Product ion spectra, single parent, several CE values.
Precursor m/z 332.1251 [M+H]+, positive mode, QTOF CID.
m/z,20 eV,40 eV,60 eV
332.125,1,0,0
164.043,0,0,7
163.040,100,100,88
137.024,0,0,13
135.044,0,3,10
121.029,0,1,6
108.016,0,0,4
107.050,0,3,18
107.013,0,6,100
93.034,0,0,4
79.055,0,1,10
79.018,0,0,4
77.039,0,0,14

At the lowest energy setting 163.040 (C9H7O3+) is the base peak; at the highest, 107.013 (C6H3O2+) is.
Q: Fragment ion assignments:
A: 163.040 C9H7O3+; 137.024 C7H5O3+; 107.050 C7H7O+; 107.013 C6H3O2+; 79.055 C6H7+; 77.039 C6H5+
Q: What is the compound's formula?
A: C16H17N3O5
Q: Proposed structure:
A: Cc1nnc(C2COCCN2C(=O)c2cccc3c2OCCO3)o1
Q: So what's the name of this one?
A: 4-(2,3-dihydro-1,4-benzodioxine-5-carbonyl)-3-(5-methyl-1,3,4-oxadiazol-2-yl)morpholine
